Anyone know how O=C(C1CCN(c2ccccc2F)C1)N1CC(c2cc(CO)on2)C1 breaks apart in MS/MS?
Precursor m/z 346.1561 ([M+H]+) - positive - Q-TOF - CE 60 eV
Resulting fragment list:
95.030|24, 102.035|5, 109.045|6, 115.056|3, 122.041|100, 123.036|4, 124.056|7, 126.056|10, 136.057|3, 148.056|4, 149.064|5, 162.072|18, 164.088|42, 174.073|3
